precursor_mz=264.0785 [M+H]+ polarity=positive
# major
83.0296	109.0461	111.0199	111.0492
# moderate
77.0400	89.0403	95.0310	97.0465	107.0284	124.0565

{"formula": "C12H10FN3O3", "precursor_ion": "C12H11FN3O3+", "smiles": "Cc1cc(F)cc(NC(=O)C(=O)Nc2ccon2)c1", "instrument": "Bruker timsTOF Pro 2", "collision_energy": "60 eV", "ccs": "162.2"}
